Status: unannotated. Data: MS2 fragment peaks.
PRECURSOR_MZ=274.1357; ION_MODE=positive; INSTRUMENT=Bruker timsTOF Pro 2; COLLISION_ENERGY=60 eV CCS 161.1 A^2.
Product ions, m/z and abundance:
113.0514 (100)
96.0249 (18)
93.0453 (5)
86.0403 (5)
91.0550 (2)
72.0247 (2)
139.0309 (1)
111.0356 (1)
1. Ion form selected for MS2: [M+H]+
2. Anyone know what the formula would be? C15H16FN3O
3. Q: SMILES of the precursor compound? O=C(NCCCc1ccccc1)Nc1ccncc1F
4. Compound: 3-(3-fluoropyridin-4-yl)-1-(3-phenylpropyl)urea
